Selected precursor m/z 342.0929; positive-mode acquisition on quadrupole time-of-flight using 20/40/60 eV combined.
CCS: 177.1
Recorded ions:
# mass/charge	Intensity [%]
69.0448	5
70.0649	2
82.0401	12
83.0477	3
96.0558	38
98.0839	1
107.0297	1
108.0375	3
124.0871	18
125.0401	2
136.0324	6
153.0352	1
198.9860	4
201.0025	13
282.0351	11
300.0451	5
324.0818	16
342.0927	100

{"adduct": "[M+H]+", "formula": "C14H16FN3O4S", "rdbe": "8", "groups": "carboxylic acid, sulfonamide, benzene ring, pyrazole, aryl fluoride", "smiles": "CCCn1cc(NS(=O)(=O)c2cc(C(=O)O)cc(F)c2C)cn1", "name": "3-fluoro-4-methyl-5-[(1-propyl-1H-pyrazol-4-yl)sulfamoyl]benzoic acid"}
